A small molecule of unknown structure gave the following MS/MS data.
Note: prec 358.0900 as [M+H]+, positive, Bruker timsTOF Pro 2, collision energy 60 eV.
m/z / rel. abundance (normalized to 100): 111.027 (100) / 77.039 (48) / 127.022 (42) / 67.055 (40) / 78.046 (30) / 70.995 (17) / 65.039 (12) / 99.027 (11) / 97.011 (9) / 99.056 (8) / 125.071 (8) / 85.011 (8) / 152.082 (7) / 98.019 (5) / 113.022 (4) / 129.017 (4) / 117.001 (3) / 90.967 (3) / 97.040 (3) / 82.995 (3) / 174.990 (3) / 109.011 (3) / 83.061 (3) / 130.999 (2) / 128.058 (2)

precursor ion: C14H20N3O4S2+
formula: C14H19N3O4S2
rdbe: 7
smiles: CCc1nnc(C2CN(S(=O)(=O)c3cc(C)sc3C)CCO2)o1
name: 4-[(2,5-dimethylthiophen-3-yl)sulfonyl]-2-(5-ethyl-1,3,4-oxadiazol-2-yl)morpholine
